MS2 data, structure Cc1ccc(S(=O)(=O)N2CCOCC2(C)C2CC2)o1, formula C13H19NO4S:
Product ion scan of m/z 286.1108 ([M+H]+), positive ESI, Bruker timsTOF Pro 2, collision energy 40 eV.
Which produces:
+++ [> 30 %]: 97.0288	110.0965 [C7H12N+]	144.9959 [C5H5O3S+]
++ [5–30 %]: 69.0339 [C4H5O+]	79.0542 [C6H7+]	81.0705 [C6H9+]	82.0655 [C5H8N+]	94.0654 [C6H8N+]	96.0817 [C6H10N+]	108.0810 [C7H10N+]	126.0914 [C7H12NO+]	129.0003 [C5H5O2S+]
Ion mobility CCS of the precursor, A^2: 156.8
